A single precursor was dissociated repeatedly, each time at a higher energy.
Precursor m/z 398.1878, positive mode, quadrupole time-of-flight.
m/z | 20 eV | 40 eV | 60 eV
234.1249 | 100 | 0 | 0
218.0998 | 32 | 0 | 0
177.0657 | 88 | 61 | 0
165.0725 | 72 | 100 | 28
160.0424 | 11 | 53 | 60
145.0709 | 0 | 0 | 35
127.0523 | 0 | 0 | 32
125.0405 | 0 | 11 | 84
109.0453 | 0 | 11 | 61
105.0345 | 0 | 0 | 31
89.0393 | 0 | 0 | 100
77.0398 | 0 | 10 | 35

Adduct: [M+H]+
Fragments: 177.0657 C9H9N2O2+, 165.0725 C10H10FO+, 125.0405 C7H6FO+, 109.0453 C7H6F+
Formula: C22H24FN3O3
Smiles: O=C(NCc1cccc(C(=O)NC2CC2)c1)NC1CCCOc2c(F)cccc21
